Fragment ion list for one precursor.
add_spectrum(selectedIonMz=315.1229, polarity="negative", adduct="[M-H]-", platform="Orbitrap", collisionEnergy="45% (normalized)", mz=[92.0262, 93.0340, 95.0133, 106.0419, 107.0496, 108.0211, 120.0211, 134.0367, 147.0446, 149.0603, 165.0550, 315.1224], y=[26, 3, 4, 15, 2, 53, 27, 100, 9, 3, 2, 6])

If [M-H]- is correct, the neutral compound is 315.1229 + 1.0073 = 316.1302 Da.
Searched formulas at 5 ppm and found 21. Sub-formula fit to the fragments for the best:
C13H21ClN4O3 -0.1 ppm, 100%
C18H20O5 -2.8 ppm, 100%
C16H19F3O3 +4.9 ppm, 100%
Fragment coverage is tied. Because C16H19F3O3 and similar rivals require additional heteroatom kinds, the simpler C18H20O5 is chosen (-2.8 ppm; RDBE 9).
The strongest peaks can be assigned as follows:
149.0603 C9H9O2-, loss of C9H10O3
147.0446 C9H7O2-, loss of C9H12O3
134.0367 C8H6O2-, loss of C10H13O3
120.0211 C7H4O2-, loss of C11H15O3
106.0419 C7H6O-, loss of C11H13O4
93.0340 C6H5O-, loss of C12H14O4
92.0262 C6H4O-, loss of C12H15O4
Any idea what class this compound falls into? Chalcones and dihydrochalcones
Identified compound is Loureirin B; C18H20O5; COc1cc(OC)cc(OC)c1CCC(=O)c1ccc(O)cc1
